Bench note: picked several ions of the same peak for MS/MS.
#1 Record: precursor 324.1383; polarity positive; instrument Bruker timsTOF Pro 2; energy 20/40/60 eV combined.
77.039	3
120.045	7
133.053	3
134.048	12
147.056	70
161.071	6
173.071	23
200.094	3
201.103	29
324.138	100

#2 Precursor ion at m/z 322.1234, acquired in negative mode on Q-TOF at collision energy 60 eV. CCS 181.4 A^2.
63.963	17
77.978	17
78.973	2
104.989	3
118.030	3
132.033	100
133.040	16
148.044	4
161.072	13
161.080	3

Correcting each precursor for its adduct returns 323.1310 from 324.1383 as [M+H]+; 323.1307 from 322.1234 as [M-H]-.
formula: C15H21N3O3S
fragments: from the [M+H]+ precursor, 201.103 C12H13N2O+; 173.071 C10H9N2O+; 147.056 C8H7N2O+; 134.048 C7H6N2O+; 120.045 C7H6NO+
smiles: CCCS(=O)(=O)NC1CCN(c2nc3ccccc3o2)CC1
